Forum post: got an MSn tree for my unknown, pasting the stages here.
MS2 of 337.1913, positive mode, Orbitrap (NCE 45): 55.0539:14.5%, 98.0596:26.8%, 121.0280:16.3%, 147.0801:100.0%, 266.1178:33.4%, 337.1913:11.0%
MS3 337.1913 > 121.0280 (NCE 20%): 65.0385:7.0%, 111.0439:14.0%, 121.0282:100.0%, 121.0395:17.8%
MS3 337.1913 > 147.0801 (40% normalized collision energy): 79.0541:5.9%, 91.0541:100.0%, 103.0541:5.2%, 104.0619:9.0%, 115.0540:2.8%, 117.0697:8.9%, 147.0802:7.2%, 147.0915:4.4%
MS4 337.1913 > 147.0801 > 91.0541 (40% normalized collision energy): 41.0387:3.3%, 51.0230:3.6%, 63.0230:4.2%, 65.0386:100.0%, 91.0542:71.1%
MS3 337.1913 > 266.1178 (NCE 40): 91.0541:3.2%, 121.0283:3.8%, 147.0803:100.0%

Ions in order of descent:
C21H25N2O2+ -(C11H14N2O)-> C10H11O+ -(C3H4O)-> C7H7+
C21H25N2O2+ -(C4H9N)-> C17H16NO2+
1. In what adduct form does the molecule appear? [M+H]+
2. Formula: C21H24N2O2
3. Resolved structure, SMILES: CC(C)c1ccc(C(=O)Nc2ccc(C(=O)N3CCCC3)cc2)cc1
4. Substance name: 4-isopropyl-N-[4-(1-pyrrolidinylcarbonyl)phenyl]benzamide
